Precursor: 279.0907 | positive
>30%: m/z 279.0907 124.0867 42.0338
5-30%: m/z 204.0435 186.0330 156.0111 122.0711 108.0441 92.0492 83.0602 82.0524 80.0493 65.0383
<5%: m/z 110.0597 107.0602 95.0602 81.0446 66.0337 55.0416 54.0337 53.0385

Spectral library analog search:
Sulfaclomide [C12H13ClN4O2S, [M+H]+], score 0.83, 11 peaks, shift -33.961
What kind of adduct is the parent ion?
[M+H]+
Which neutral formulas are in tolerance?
C12H14N4O2S (-1.2 ppm), C7H17F2N2O5P (-3.2 ppm), C11H18O6S (+3.6 ppm), C14H15ClN2O2 (+4.4 ppm); 19 CHNOPSFCl formulas within 5 ppm
State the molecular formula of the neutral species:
C12H14N4O2S
Product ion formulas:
186.0330 C6H8N3O2S+; 156.0111 C6H6NO2S+; 124.0867 C6H10N3+; 122.0711 C6H8N3+; 92.0492 C6H6N+
Which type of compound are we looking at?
Benzene and substituted derivatives / Benzenesulfonamides
Structural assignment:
Cc1cc(NS(=O)(=O)c2ccc(N)cc2)nc(C)n1
Record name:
Sulfisomidine
Which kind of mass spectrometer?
Orbitrap ID-X, MSn scans merged into one pseudo-MS2
Collision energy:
NCE 20/30/40/60 merged
